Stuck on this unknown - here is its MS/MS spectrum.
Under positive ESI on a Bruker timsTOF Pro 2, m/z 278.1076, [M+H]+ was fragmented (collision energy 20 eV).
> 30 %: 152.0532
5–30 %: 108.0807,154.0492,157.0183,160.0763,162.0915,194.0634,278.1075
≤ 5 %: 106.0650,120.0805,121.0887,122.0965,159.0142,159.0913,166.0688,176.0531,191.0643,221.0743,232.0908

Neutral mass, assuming [M+H]+: 278.1076 - 1.0073 = 277.1003 Da.
24 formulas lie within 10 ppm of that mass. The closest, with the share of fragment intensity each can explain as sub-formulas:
C9H16FN5O2S -2.0 ppm, 94%
C12H15N5OS +2.1 ppm, 95%
C10H20N3O2PS -3.8 ppm, 78%
C6H17F2N5O3S -6.1 ppm, 75%
Rather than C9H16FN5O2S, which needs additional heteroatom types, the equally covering C12H15N5OS is selected (+2.1 ppm, RDBE 8).
Product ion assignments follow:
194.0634 C10H12NOS+, loss of C2H4N4
166.0688 C9H12NS+, loss of C3H4N4O
162.0915 C10H12NO+, loss of C2H4N4S
160.0763 C10H10NO+, loss of C2H6N4S
157.0183 C4H5N4OS+, loss of C8H11N
152.0532 C8H10NS+, loss of C4H6N4O
108.0807 C7H10N+, loss of C5H6N4OS
Putative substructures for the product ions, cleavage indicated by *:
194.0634 *SCC(=O)Nc1cccc(C)c1C
162.0915 *CC(=O)Nc1cccc(C)c1C
160.0763 *CC(=O)Nc1cccc(C)c1C
157.0183 *C(=O)CSc1nnnn1C
The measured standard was N-(2,3-dimethylphenyl)-2-[(1-methyl-1H-1,2,3,4-tetrazol-5-yl)sulfanyl]acetamide (C12H15N5OS), SMILES Cc1cccc(NC(=O)CSc2nnnn2C)c1C.
